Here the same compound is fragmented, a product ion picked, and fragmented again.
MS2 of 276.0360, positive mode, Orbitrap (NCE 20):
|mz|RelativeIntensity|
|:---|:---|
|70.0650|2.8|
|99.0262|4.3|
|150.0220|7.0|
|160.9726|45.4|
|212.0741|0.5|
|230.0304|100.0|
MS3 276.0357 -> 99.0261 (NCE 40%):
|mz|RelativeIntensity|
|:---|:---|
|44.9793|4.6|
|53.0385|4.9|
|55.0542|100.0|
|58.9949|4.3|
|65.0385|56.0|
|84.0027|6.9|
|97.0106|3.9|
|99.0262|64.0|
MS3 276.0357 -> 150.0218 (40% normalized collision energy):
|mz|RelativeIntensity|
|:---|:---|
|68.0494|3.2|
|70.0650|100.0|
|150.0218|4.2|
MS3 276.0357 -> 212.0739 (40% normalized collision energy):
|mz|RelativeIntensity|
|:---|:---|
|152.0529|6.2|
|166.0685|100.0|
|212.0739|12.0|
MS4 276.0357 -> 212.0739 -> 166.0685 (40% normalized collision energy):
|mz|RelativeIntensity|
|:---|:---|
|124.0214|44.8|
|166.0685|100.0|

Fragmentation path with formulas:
C10H14NO4S2+ -(C5H7NO4S)-> C5H7S+
C10H14NO4S2+ -(C6H6OS)-> C4H8NO3S+
{"adduct": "[M+H]+", "formula": "C10H13NO4S2", "smiles": "c1cc(C)sc1S(=O)(=O)N1CCCC1C(=O)O"}
